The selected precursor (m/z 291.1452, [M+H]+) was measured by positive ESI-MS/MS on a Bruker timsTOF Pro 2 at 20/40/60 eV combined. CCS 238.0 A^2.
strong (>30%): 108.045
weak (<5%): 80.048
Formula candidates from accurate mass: C14H18N4O3 (+0.1 ppm), C9H18F4N4O2 (+4.6 ppm), C14H21ClF2N2 (+6.2 ppm), C10H14N10O (+9.4 ppm); 20 CHNOPSFCl formulas within 10 ppm
Determine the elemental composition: C14H18N4O3
Formula, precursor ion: C14H19N4O3+
Fragment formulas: 108.045 C6H6NO+, 80.048 C5H6N+
What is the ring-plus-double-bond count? 8
Present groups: amide
Give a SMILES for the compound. C1(c2nnc(CNC(=O)c3cccn3C)o2)CCCOC1
